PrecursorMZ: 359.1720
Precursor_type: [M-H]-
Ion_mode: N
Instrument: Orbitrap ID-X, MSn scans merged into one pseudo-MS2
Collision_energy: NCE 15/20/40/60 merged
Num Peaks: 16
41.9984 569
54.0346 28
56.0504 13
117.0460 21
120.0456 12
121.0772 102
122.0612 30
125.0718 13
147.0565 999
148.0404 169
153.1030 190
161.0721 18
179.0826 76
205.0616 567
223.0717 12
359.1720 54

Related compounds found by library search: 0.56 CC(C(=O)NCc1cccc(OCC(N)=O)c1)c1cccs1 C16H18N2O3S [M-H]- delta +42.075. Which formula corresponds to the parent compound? C18H24N4O4. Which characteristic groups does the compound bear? amide, urea, benzene ring, pyrrolidine. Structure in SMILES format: c1ccc(OCC(N)=O)cc1CNC(=O)N1CCCC1C(=O)NC1CC1.
